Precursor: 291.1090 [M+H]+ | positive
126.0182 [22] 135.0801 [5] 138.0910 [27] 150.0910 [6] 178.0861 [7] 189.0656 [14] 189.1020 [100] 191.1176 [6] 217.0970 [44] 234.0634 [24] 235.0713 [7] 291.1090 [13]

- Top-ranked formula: C13H14N4O4
- Translate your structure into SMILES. CCOc1ccccc1NC(=O)c1cn(CC(=O)O)nn1
- Instrument: Orbitrap ID-X
- CE: 15% (normalized)
